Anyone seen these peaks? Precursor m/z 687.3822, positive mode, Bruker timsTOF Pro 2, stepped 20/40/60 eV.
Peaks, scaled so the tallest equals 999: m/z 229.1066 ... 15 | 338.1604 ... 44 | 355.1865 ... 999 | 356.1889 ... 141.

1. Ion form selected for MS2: [2M+Na]+
2. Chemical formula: C16H24N6O2
3. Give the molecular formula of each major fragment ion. 355.1865 C16H24N6NaO2+
4. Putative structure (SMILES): CC(C)(C)c1nnc(CN2CCCC(c3cc(C(N)=O)[nH]n3)C2)o1
